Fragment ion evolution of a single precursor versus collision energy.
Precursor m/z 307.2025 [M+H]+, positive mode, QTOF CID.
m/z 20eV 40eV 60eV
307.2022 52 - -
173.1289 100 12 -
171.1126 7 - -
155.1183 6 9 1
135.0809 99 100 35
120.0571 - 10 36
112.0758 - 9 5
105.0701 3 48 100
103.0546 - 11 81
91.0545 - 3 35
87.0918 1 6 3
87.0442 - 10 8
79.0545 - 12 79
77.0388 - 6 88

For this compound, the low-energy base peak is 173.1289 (C8H17N2O2+) and the high-energy base peak is 105.0701 (C8H9+).
{"fragments": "173.1289 C8H17N2O2+; 135.0809 C9H11O+; 120.0571 C8H8O+; 105.0701 C8H9+; 103.0546 C8H7+; 91.0545 C7H7+; 87.0442 C4H7O2+; 79.0545 C6H7+", "formula": "C17H26N2O3", "smiles": "C1CN(C(C)c2cccc(OC)c2)CCN1CCCC(=O)O"}
